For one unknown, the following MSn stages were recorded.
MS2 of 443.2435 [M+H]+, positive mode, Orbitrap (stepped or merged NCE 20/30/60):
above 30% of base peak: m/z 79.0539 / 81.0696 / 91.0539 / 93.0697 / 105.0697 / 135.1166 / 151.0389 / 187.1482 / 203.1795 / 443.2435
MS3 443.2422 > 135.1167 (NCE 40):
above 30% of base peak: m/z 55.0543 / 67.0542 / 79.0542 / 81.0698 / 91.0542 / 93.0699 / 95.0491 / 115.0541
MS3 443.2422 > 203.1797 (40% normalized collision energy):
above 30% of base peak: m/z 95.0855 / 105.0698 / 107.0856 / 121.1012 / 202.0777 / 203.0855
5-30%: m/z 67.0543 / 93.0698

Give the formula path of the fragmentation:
C26H35O6+ -(C16H20O6)-> C10H15+
C26H35O6+ -(C11H12O6)-> C15H23+
Which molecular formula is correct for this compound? C26H34O6
State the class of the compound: Steroid lactones
SMILES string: CC(=O)OC1C(c2ccc(=O)oc2)C2(C)CCC3C(CCC4CC(O)CCC43C)C23OC13
Compound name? Cinobufagin
Source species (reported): Bufo bufo, Bufo gargarizans
